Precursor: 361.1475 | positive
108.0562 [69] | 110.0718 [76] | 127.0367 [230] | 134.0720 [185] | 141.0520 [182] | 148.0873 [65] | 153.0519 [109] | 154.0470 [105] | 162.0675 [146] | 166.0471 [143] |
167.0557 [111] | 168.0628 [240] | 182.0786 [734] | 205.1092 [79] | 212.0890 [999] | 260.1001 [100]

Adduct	[M+H]+
Formula	C18H18F2N4O2
Precursor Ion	C18H19F2N4O2+
Fragments	212.0890 C11H12F2NO+; 182.0786 C10H10F2N+; 168.0628 C9H8F2N+
Smiles	Cn1cc(-c2cc(CN3CCOC(c4ccc(F)cc4F)C3)on2)cn1
Instrument	Bruker timsTOF Pro 2
Collision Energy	40 eV
Ccs	190.8
